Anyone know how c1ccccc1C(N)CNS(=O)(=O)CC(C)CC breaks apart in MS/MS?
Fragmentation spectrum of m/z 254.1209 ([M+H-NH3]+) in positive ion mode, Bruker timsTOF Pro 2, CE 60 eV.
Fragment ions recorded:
major: 77.0385 [C6H5+]	103.0547 [C8H7+] | moderate: 91.0539 [C7H7+]	120.0814 [C8H10N+] | minor: 79.0522	81.0565	118.0630	119.0726 [C8H9N+]	119.0751 [C5H13NS+]
